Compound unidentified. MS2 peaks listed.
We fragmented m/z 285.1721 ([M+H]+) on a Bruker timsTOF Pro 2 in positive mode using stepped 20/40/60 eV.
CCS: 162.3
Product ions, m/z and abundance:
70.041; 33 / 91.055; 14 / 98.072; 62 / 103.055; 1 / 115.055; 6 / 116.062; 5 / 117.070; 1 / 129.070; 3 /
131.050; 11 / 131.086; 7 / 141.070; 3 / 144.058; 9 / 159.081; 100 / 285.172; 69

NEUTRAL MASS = 284.1637
PRECURSOR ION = C16H21N4O+
FRAGMENTS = 159.081 C11H11O+; 131.050 C9H7O+; 98.072 C4H8N3+; 91.055 C7H7+; 70.041 C2H4N3+
FORMULA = C16H20N4O
RDBE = 9
GROUPS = secondary amine; benzene ring; furan
SMILES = o1c(C(C)NCc2cnnn2CC)c(C)c2ccccc12
NAME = [(1-ethyl-1H-1,2,3-triazol-5-yl)methyl][1-(3-methyl-1-benzofuran-2-yl)ethyl]amine
